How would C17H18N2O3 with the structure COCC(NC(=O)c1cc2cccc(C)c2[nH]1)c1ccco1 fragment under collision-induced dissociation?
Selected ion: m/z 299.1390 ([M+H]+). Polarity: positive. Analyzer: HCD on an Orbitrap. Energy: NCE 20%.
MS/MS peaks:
strong (>30%): 95.0490 125.0595
medium (5-30%): 93.0333 97.0646 158.0599 175.0865
weak (<5%): 79.0541 132.0806
